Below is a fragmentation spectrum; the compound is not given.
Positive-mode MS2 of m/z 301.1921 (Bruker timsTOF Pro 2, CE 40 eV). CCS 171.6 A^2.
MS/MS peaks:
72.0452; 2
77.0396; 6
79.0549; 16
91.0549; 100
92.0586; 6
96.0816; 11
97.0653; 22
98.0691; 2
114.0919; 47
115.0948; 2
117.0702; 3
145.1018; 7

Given [M+H]+, one obtains M = 301.1921 - 1.0073 = 300.1848 Da.
formula_candidates=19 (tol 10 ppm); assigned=C18H24N2O2; error=+3.5 ppm; rdbe=8
Proposed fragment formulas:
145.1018 C11H13+, loss of C7H12N2O2
114.0919 C6H12NO+, loss of C12H13NO
97.0653 C6H9O+, loss of C12H16N2O
96.0816 C6H10N+, loss of C12H15NO2
91.0549 C7H7+, loss of C11H18N2O2; benzyl/tropylium
79.0549 C6H7+, loss of C12H18N2O2
77.0396 C6H5+, loss of C12H20N2O2; phenyl
Putative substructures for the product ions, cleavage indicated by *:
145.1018 *C(c1ccccc1)C1CCC1
114.0919 *NC1CC2CCC1O2
97.0653 *C1CC2CCC1O2
91.0549 *C(*)c1ccccc1
The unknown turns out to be 1-[cyclobutyl(phenyl)methyl]-3-{7-oxabicyclo[2.2.1]heptan-2-yl}urea; its formula is C18H24N2O2 and its SMILES is O=C(NC1CC2CCC1O2)NC(c1ccccc1)C1CCC1.
